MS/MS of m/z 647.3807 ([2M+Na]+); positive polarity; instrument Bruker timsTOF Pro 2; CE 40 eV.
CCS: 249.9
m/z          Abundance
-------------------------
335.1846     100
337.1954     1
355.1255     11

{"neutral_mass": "312.1950", "formula": "C18H24N4O", "fragments": "335.1846 C18H24N4NaO+"}
